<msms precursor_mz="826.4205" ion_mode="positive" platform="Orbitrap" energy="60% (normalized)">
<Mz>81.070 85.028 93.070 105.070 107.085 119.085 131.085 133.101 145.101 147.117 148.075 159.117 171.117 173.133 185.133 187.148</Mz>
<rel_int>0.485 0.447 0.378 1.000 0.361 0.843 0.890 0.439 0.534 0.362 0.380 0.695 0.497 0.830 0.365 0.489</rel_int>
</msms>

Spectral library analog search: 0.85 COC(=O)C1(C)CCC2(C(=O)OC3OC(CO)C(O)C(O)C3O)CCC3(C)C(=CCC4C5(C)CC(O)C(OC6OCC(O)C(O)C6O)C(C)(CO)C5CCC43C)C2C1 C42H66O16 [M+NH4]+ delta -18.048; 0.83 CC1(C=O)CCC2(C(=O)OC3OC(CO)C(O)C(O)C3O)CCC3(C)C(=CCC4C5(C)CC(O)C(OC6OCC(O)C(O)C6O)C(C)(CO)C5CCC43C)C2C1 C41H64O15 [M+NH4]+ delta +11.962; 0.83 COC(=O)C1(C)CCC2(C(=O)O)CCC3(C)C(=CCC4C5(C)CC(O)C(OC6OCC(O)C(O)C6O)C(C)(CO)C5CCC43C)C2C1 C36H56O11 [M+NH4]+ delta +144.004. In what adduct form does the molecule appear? [M+NH4]+. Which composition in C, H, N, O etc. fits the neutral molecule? C41H60O16. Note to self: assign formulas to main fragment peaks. 131.085 C10H11+; 119.085 C9H11+; 105.070 C8H9+. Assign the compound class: Steroids and steroid derivatives / Steroidal glycosides. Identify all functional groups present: carboxylic acid; ester; aldehyde; alcohol; glycoside. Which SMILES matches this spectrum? C=C1CCC2(C(=O)OC3OC(CO)C(O)C(O)C3O)CCC3(C)C(=CCC4C5(C)CC(O)C(OC6OC(C(=O)O)C(O)C(O)C6O)C(C)(C=O)C5CCC43C)C2C1.
